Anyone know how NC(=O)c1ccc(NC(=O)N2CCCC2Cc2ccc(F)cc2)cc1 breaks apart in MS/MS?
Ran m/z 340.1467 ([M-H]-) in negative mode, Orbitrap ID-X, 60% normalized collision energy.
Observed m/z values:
Strong:
92.0501 [C6H6N-]; 135.0559 [C7H7N2O-]
Medium:
117.0454 [C7H5N2-]; 41.9981 [CNO-]
